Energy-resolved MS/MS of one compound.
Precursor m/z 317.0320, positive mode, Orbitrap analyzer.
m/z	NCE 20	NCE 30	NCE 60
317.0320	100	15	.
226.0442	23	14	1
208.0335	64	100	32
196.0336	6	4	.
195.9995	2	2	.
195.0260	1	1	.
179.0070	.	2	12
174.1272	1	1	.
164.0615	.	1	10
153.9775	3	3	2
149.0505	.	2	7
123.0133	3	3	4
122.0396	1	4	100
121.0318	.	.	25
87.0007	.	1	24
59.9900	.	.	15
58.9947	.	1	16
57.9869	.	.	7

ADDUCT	[M+H]+
FORMULA	C14H9FN4S2
SMILES	Fc1ccc(-c2nnc3n2N=C(c2cccs2)CS3)cc1
